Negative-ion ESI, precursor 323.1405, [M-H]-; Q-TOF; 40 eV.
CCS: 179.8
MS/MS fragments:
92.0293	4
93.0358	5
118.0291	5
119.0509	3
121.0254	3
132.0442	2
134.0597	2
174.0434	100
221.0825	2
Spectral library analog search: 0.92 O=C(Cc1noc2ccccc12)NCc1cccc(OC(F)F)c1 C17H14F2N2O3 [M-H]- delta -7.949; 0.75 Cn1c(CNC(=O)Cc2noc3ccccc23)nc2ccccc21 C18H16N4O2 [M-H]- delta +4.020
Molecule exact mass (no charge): 324.1474
Formula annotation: C19H20N2O3
Any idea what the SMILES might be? CCOc1cccc(C(C)NC(=O)Cc2noc3ccccc23)c1
